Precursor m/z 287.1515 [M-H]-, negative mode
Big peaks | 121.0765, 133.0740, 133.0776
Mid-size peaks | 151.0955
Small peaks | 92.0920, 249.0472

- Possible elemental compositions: C15H20N4O2 (+0.5 ppm), C15H28OS2 (+2.1 ppm), C10H23F3N4S (-2.7 ppm), C10H21ClN8 (+3.5 ppm); 17 CHNOPSFCl formulas within 10 ppm
- Which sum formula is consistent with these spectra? C15H20N4O2
- Detected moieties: amide, pyrazole
- Give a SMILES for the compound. Cn1cccc1CNC(=O)C1CCCOC1c1ccn[nH]1
- Instrument: Bruker timsTOF Pro 2
- Which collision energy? 40 eV
- Collision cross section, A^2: 178.1
